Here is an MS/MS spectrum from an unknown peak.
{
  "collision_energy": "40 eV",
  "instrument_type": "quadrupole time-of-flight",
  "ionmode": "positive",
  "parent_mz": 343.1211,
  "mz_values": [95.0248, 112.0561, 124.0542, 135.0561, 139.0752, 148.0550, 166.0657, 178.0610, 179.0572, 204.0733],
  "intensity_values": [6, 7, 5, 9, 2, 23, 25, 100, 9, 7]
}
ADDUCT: [M+H]+
FORMULA: C17H15FN4O3
SMILES: N#Cc1cn(C2CC2)c(=O)n(CCC(=O)Nc2cccc(F)c2)c1=O
